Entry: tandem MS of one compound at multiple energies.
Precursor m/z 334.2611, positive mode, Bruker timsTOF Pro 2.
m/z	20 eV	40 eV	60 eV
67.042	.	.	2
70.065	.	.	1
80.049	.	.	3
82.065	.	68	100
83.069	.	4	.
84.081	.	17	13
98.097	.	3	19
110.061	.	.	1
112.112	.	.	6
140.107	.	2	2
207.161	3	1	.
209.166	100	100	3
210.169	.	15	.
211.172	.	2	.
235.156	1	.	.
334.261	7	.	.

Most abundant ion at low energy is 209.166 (C12H21N2O+); at high energy it is 82.065 (C5H8N+).
{"adduct": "[M+H]+", "fragments": "209.166 C12H21N2O+, 98.097 C6H12N+, 84.081 C5H10N+, 82.065 C5H8N+", "formula": "C18H31N5O", "smiles": "CC(C)Cn1cnnc1C1CCCN1CC(=O)N1CCCCC1C"}
